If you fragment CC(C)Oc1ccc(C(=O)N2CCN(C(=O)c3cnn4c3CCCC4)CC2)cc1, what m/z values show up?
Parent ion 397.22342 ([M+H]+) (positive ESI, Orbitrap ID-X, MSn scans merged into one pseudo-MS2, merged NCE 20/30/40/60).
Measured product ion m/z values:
major [above 30% of base peak]: 65.03848 [C5H5+] 121.02830 [C7H5O2+] 149.07082 [C8H9N2O+]. moderate [5-30%]: 94.06502 108.03182 [C5H4N2O+] 111.04394 121.03950 [C6H5N2O+] 163.07525 [C10H11O2+].
